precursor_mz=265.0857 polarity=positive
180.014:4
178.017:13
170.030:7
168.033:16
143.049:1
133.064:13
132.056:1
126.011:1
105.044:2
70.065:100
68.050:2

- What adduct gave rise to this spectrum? [M+H]+
- Write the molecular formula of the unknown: C12H13ClN4O
- Ion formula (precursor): C12H14ClN4O+
- Any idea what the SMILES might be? O=C(Nc1n[nH]c2c(Cl)cccc12)C1CCCN1
- Instrument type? Bruker timsTOF Pro 2
- Collision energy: 40 eV
- Collision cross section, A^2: 161.5
